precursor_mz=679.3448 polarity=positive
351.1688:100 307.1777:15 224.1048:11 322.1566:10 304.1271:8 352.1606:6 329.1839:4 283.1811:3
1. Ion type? [2M+Na]+
2. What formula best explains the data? C19H24N2O3
3. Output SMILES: O=C(O)C1CCC(C(=O)N2CCCCc3ccccc32)N1C1CC1
4. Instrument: Bruker timsTOF Pro 2
5. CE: 40 eV
6. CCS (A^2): 250.7
